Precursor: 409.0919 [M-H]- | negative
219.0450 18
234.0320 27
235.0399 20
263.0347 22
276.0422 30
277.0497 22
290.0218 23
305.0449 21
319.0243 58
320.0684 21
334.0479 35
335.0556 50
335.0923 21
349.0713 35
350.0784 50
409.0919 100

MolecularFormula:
C22H18O8
Fragment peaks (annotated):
350.0784 C20H14O6-, 335.0556 C19H11O6-, 334.0479 C19H10O6-
Groups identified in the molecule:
lactone, phenol, methoxy, benzene ring
Can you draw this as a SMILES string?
O(C)c1c(OC)cc(-c2c3c(c(O)c4cc5c(cc24)OCO5)COC3=O)cc1OC
Identify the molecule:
Dehydropodophyllotoxin
Taxa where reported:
Hernandia ovigera, Hernandia guianensis, Condea verticillata and others
Instrument:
Orbitrap ID-X, MSn scans merged into one pseudo-MS2
Collision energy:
merged NCE 20/30/40/60
